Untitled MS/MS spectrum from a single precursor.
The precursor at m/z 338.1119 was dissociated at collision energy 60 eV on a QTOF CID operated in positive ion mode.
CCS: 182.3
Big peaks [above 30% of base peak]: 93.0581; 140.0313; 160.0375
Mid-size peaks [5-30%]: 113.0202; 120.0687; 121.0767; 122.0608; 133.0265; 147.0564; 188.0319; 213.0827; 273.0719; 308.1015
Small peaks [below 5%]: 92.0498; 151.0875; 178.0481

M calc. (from [M+H]+): 338.1119 - 1.0073 = 337.1046 Da
Mass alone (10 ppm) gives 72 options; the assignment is C16H14F3N3O2, error +2.4 ppm, RDBE 10.
Key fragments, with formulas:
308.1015 C15H13F3N3O+, loss of formaldehyde (CH2O)
188.0319 C8H5F3NO+, loss of C8H10N2O
160.0375 C7H5F3N+, loss of C9H10N2O2
120.0687 C7H8N2+, loss of C9H7F3NO2
92.0498 C6H6N+, loss of C10H9F3N2O2
Observed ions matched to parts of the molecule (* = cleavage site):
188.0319 *C(=O)c1cc(C(F)(F)F)cnc1C
160.0375 *c1cc(C(F)(F)F)cnc1C
92.0498 *c1cnc(C)c(*)c1
Hence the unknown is Cc1ncc(C(F)(F)F)cc1C(=O)Nc1cnc2c(c1)COCC2, corresponding to C16H14F3N3O2.
